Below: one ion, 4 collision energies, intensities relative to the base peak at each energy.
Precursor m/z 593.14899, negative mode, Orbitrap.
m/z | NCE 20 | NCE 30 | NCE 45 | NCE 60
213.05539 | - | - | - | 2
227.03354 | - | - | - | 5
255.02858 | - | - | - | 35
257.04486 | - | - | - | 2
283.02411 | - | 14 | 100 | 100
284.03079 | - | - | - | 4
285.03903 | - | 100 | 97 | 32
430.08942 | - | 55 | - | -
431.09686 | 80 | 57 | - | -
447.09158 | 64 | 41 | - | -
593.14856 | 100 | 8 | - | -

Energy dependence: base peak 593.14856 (C27H29O15-) at low CE -> 283.02411 (C15H7O6-) at high CE.
adduct: [M-H]-
formula: C27H30O15
smiles: CC1OC(Oc2cc(O)c3c(=O)c(OC4OC(CO)C(O)C(O)C4O)c(-c4ccc(O)cc4)oc3c2)C(O)C(O)C1O
